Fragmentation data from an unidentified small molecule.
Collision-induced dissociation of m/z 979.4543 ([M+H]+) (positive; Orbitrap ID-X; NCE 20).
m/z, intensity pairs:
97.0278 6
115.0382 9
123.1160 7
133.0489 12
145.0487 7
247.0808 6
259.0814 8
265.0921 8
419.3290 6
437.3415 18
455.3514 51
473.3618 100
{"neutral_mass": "978.4494", "precursor_ion": "C46H75O20S+", "fragments": "473.3618 C30H49O4+; 455.3514 C30H47O3+; 437.3415 C30H45O2+", "formula": "C46H74O20S", "rdbe": "10", "class": "Lipids and lipid-like molecules > Prenol lipids", "np_class": "Terpenoids / Triterpenoids / Dammarane and Protostane triterpenoids", "groups": "alcohol, sulfate ester, glycoside, steroid-type tetracycle", "smiles": "CC(C)=CC1COC23CC4(CO2)C(CCC2C5(C)CCC(OC6OCC(O)C(OC7OC(COS(=O)(=O)O)C(O)C(O)C7O)C6OC6OC(CO)C(O)C6O)C(C)(C)C5CCC24C)C3C1(C)O", "name": "Bacopaside I", "main_family": "Plantaginaceae"}
